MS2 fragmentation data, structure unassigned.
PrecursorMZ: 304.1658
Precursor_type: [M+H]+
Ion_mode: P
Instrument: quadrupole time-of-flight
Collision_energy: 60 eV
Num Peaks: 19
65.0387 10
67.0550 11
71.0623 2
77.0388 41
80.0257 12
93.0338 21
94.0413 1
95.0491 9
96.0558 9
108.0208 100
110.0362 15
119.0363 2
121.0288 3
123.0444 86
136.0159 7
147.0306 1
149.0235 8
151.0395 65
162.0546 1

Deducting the [M+H]+ adduct from the precursor gives 304.1658 - 1.0073 = 303.1585 Da.
My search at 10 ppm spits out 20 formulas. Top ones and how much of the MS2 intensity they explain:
C16H21N3O3 +0.8 ppm, 100%
C9H21N9OS -1.5 ppm, 99%
C11H22ClN7O +3.6 ppm, 100%
C10H22N7O2P +4.2 ppm, 98%
C9H18FN9O2 +5.9 ppm, 82%
Tied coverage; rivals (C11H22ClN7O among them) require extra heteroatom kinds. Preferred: C16H21N3O3, +0.8 ppm, RDBE 8.
Explaining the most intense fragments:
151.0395 C8H7O3+, loss of C8H15N3
123.0444 C7H7O2+, loss of C9H15N3O
110.0362 C4H4N3O+, loss of C12H18O2
108.0208 C4H2N3O+, loss of C12H20O2
96.0558 C4H6N3+, loss of C12H16O3
95.0491 C6H7O+, loss of C10H15N3O2
93.0338 C6H5O+, loss of C10H17N3O2
80.0257 C3H2N3+, loss of C13H20O3
77.0388 C6H5+, loss of C10H17N3O3; phenyl
Identified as COc1cc(C(=O)Nc2cnn(C)c2)ccc1OCC(C)C (molecular formula C16H21N3O3).
